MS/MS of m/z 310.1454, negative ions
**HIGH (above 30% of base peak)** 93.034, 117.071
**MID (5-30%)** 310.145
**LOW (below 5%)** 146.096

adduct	[M-H]-
formula	C19H21NO3
precursor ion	C19H20NO3-
smiles	O=C(O)c1ccccc1OCCN1CCC(c2ccccc2)C1
instrument	Bruker timsTOF Pro 2
collision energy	20 eV
ccs	176.7
